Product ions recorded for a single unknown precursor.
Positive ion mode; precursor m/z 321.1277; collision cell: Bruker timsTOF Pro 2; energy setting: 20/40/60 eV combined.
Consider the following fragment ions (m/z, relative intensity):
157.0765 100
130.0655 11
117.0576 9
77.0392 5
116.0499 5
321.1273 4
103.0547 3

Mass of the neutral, [M+H]+ basis: 321.1277 - 1.0073 = 320.1204 Da
Formula: C16H20N2O3S, +3.0 ppm, RDBE 8 (one of 57 candidates at 10 ppm).
Working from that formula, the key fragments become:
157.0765 C10H9N2+, loss of C6H12O3S
77.0392 C6H5+, loss of C10H16N2O3S; phenyl
For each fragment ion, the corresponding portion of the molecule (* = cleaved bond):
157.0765 *Cc1ccn(-c2ccccc2)n1
77.0392 *c1ccccc1
It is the C16H20N2O3S compound drawn as O=S(=O)(CCC1CCCO1)Cc1ccn(-c2ccccc2)n1.
